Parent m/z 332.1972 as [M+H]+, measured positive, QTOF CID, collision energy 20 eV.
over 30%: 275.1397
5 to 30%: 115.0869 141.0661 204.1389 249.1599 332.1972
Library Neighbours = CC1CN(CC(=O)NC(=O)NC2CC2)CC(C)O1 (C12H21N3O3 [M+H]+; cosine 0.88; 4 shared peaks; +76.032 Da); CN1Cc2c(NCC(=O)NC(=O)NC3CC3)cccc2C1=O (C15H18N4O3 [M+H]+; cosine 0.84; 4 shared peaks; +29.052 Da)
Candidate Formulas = C18H25N3O3 (+1.0 ppm), C16H30NO4P (-4.0 ppm), C16H24F3N3O (+8.4 ppm); 24 CHNOPSFCl formulas within 10 ppm
Formula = C18H25N3O3
Rdbe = 8
Smiles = CC1COC(c2ccccc2)C(C)N1CC(=O)NC(=O)NC1CC1
